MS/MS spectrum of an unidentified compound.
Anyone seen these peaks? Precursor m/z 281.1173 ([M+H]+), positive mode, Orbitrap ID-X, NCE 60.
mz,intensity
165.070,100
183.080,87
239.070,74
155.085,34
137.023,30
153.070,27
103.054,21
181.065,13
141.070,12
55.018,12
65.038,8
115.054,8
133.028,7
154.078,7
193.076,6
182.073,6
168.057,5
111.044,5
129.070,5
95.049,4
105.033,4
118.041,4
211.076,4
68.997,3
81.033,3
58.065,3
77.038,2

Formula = C18H16O3
Smiles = CC(C)Oc1ccc2c(=O)c(-c3ccccc3)coc2c1
Name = ipriflavone
